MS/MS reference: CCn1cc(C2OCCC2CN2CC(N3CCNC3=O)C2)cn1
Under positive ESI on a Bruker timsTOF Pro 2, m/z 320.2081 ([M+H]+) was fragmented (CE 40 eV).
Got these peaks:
|| m/z || I(rel) || Ion ||
|| 68.0506 || 4 || C4H6N+ ||
|| 82.0659 || 3 || C5H8N+ ||
|| 99.0558 || 12 || C4H7N2O+ ||
|| 109.0764 || 4 || C6H9N2+ ||
|| 111.0559 || 3 || C5H7N2O+ ||
|| 111.0920 || 4 || C6H11N2+ ||
|| 113.0715 || 7 || C5H9N2O+ ||
|| 125.0716 || 19 || C6H9N2O+ ||
|| 127.0873 || 9 || C6H11N2O+ ||
|| 137.0716 || 6 || C7H9N2O+ ||
|| 154.0980 || 100 || C7H12N3O+ ||
|| 165.1024 || 3 || C9H13N2O+ ||
